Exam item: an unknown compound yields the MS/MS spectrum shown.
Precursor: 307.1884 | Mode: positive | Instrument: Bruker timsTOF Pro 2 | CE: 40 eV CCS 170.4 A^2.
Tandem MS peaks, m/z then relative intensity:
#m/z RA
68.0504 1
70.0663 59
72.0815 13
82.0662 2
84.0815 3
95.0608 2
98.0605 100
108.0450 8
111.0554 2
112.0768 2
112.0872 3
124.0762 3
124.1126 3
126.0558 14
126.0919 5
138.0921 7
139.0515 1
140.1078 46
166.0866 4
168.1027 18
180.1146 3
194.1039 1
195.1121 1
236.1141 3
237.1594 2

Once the [M+H]+ adduct is accounted for, M = 307.1884 - 1.0073 = 306.1811 Da.
Against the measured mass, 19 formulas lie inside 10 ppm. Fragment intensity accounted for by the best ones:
C11H23FN6O3 -1.4 ppm, 97%
C14H22N6O2 +2.3 ppm, 100%
C12H27N4O3P -3.1 ppm, 96%
C11H26N6O2S -8.7 ppm, 93%
Equal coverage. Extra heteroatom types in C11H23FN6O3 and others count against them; C14H22N6O2 stands (+2.3 ppm, RDBE 7).
Main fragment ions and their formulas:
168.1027 C9H14NO2+, loss of C5H9N5
140.1078 C8H14NO+, loss of C6H9N5O
126.0558 C6H8NO2+, loss of C8H15N5
98.0605 C5H8NO+, loss of C9H15N5O
70.0663 C4H8N+, loss of C10H15N5O2; pyrrolinium (proline/pyrrolidine immonium)
Annotated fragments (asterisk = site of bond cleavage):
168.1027 *C(=O)C1CCC(=O)N(C(C)C)C1
140.1078 *C1CCC(=O)N(C(C)C)C1
126.0558 *C(=O)C1CCC(=O)N(*)C1
Record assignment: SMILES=CC(C)N1CC(C(=O)N2CCCC2c2nnn[nH]2)CCC1=O; formula=C14H22N6O2
